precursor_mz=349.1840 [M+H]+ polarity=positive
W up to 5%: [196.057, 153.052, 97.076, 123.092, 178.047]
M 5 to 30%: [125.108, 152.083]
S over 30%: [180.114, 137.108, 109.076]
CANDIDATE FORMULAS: C18H22F2N4O (+1.6 ppm), C15H23F3N4O2 (-1.7 ppm), C18H30F2S2 (+2.9 ppm), C12H24F4N4O3 (-5.0 ppm); 45 CHNOPSFCl formulas within 10 ppm
FORMULA: C18H22F2N4O
FRAGMENTS: 180.114 C9H14N3O+, 137.108 C8H13N2+, 109.076 C6H9N2+
SMILES: CCn1nc(C)c(CNC(=O)N2CCc3c(F)cc(F)cc3C2)c1C
NAME: N-[(1-ethyl-3,5-dimethyl-1H-pyrazol-4-yl)methyl]-5,7-difluoro-1,2,3,4-tetrahydroisoquinoline-2-carboxamide
INSTRUMENT: Bruker timsTOF Pro 2
COLLISION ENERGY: 40 eV
CCS: 183.2
